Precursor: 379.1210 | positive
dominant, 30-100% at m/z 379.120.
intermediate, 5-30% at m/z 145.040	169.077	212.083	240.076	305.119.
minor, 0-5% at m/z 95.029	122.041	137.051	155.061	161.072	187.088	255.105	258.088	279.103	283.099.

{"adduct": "[M+H]+", "neutral_mass": "378.1128", "candidate_formulas": "C20H15FN4O3 (+2.4 ppm), C15H21F2N2O5P (-5.0 ppm), C11H23FN2O9S (+7.7 ppm), C10H25ClFN6O2PS (-8.6 ppm); 143 CHNOPSFCl formulas within 10 ppm", "formula": "C20H15FN4O3", "fragments": "305.119 C18H14FN4+; 279.103 C16H12FN4+", "name": "4-[3-(4-fluorophenyl)-2-oxo-2H-[1,2,4]triazino[2,3-c]quinazolin-6-yl]butanoic acid", "smiles": "O=C(O)CCCc1nc2ccccc2c2nc(=O)c(-c3ccc(F)cc3)nn12", "instrument": "Bruker timsTOF Pro 2", "collision_energy": "stepped 20/40/60 eV"}
